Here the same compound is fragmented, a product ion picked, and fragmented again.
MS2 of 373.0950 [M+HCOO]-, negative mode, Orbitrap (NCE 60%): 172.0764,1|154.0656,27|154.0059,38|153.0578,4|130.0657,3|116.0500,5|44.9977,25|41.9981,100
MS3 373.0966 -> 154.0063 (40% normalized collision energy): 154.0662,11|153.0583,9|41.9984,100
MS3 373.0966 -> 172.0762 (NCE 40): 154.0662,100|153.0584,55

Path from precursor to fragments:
C19H18ClN2O4- -(C12H13NO3)-> C7H5ClNO-
C19H18ClN2O4- -(C8H8ClNO3)-> C11H10NO-
{"formula": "C18H17ClN2O2", "smiles": "O=C(NC(CO)Cc1c[nH]c2ccccc12)c1ccc(Cl)cc1"}
